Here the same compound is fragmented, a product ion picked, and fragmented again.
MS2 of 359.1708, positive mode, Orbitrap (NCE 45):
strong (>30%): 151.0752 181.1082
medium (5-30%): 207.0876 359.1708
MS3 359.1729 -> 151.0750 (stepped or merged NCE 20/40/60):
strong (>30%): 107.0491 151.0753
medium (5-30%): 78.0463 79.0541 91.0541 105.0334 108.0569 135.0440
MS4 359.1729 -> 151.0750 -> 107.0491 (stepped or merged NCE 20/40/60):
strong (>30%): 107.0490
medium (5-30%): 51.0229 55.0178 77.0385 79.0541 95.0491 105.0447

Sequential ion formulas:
C18H23N4O4+ -(C9H12N4O2)-> C9H11O2+ -(C2H4O)-> C7H7O+
{"adduct": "[M+H]+", "formula": "C18H22N4O4", "smiles": "COc1ccc(CC(=O)Nc2cc(N3CCOCC3)ncn2)cc1OC"}
